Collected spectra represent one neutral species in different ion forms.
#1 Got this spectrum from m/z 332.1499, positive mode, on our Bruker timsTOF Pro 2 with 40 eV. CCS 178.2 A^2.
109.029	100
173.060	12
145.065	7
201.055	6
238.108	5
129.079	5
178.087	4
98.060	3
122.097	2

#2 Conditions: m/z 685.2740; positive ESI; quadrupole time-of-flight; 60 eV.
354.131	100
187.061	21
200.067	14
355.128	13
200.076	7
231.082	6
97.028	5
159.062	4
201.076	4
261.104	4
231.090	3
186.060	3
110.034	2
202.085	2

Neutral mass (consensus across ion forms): 331.1426 from 332.1499 as [M+H]+; 331.1424 from 685.2740 as [2M+Na]+
FORMULA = C18H21NO5
FRAGMENTS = from the [2M+Na]+ precursor, 354.131 C18H21NNaO5+, 200.067 C10H11NNaO2+, 97.028 C5H5O2+
SMILES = O1CCN(C(=O)c2occc2COc2ccccc2)CC1COC
